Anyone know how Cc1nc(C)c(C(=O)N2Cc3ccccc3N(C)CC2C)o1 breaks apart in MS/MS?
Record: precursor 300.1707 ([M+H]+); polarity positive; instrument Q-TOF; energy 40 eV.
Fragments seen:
dominant [>30%]: 96.045 [C5H6NO+] 124.040 [C6H6NO2+] 144.081 [C10H10N+] 145.089 [C10H11N+] 160.113 [C11H14N+]
intermediate [5-30%]: 68.050 [C4H6N+] 118.066 [C8H8N+] 120.081 [C8H10N+] 121.089 [C8H11N+] 132.081 [C9H10N+] 134.097 [C9H12N+] 148.112 [C10H14N+] 158.097 [C11H12N+] 161.110 176.131 [C11H16N2+] 181.098 [C9H13N2O2+]
Ion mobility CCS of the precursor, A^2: 175.1
